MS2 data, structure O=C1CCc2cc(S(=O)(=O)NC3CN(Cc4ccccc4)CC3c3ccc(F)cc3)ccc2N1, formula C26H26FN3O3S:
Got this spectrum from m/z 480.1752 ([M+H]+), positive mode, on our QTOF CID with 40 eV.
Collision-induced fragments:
Strong [> 30 %]: 91.055 [C7H7+]. Medium [5–30 %]: 480.174 [C26H27FN3O3S+],177.083 [C10H10FN2+]. Weak [≤ 5 %]: 254.134 [C17H17FN+],210.023 [C9H8NO3S+],162.072 [C10H9FN+],162.055,146.060 [C9H8NO+].
CCS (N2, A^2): 219.8
